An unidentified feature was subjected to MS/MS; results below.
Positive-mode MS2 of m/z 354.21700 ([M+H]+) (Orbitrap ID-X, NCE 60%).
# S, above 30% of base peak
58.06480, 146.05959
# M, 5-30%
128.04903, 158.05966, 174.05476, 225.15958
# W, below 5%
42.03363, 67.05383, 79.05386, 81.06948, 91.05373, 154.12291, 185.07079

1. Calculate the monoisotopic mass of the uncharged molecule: 353.2103
2. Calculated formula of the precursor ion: C21H28N3O2+
3. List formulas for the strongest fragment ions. 225.15958 C12H21N2O2+, 185.07079 C11H9N2O+, 158.05966 C10H8NO+, 146.05959 C9H8NO+, 128.04903 C9H6N+, 58.06480 C3H8N+
4. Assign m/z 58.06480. C3H8N+
5. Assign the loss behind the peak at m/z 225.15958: C9H7N
6. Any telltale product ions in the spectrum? 58.06480 = dimethyliminium
7. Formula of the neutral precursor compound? C21H27N3O2
8. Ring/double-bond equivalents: 10
9. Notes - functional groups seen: amide; tertiary amine; benzene ring; pyridine; pyrrolidine
10. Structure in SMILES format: CN(C)CC1CN(C(=O)c2ccc3ccccc3n2)CC12CCOCC2
11. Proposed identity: {4-[(dimethylamino)methyl]-8-oxa-2-azaspiro[4.5]dec-2-yl}(2-quinolyl)methanone
